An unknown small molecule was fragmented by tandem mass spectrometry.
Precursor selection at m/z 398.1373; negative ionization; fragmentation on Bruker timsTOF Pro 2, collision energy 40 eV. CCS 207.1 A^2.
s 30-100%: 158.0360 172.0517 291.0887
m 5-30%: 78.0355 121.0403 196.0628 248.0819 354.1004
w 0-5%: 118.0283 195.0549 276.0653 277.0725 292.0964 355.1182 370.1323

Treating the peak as [M-H]- leaves a neutral of 398.1373 + 1.0073 = 399.1446 Da.
Filtering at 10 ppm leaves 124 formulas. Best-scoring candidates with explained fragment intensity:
C21H17N7O2 +0.5 ppm, 100%
C21H25N3OS2 +1.7 ppm, 100%
C16H20F3N7S -1.8 ppm, 100%
Tie-break: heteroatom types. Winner C21H17N7O2 (+0.5 ppm, RDBE 17); runner-up C21H25N3OS2 needs more element kinds.
Fragment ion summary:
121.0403 C6H5N2O-, loss of C15H11N5O
78.0355 C5H4N-, loss of C16H12N6O2
Substructures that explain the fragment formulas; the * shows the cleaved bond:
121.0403 *NC(=O)c1cccnc1
78.0355 *c1cccnc1
Structure: Cc1nnnn1-c1cccc(NC(=O)c2cccc(NC(=O)c3cccnc3)c2)c1 (C21H17N7O2).
